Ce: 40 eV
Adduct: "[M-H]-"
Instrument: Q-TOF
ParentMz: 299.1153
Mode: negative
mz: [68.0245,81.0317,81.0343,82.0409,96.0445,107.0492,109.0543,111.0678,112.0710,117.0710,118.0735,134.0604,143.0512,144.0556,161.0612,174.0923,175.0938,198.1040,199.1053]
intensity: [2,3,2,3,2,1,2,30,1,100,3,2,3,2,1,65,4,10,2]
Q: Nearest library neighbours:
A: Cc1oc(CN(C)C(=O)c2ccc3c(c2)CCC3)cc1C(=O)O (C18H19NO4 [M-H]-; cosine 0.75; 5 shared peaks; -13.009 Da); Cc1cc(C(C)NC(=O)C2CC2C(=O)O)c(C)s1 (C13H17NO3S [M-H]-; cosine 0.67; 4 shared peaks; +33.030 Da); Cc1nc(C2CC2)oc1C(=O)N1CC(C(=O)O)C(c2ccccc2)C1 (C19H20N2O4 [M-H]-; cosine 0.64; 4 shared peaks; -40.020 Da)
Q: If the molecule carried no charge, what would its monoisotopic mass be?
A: 300.1222
Q: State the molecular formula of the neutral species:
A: C15H16N4O3
Q: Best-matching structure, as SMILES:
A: CN(Cc1nnc[nH]1)C(=O)C1(C)Cc2ccccc2C(=O)O1
